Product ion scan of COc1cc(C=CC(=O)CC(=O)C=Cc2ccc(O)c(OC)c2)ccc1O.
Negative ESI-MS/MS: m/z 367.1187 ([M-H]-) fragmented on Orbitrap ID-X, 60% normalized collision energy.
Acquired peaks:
TALL [30-100%]: 134.0367
MEDIUM [5-30%]: 201.0186	160.0160	158.0368	149.0603
SHORT [0-5%]: 175.0395	132.0212
